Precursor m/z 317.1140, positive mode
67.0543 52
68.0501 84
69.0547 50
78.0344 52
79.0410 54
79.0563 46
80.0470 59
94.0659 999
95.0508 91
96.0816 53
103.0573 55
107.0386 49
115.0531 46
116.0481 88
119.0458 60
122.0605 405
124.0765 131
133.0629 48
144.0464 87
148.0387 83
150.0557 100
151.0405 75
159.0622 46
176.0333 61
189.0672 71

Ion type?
[M+H]+
Which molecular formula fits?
C16H16N2O5
Exercise: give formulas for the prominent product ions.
150.0557 C8H8NO2+, 124.0765 C7H10NO+, 122.0605 C7H8NO+, 95.0508 C6H7O+, 94.0659 C6H8N+
Assigned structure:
OC(=O)c1ccc(NC(=O)c2oc(C3CC3)nc2C)cc1OC
MS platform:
Bruker timsTOF Pro 2
CE:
60 eV
CCS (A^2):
293.7
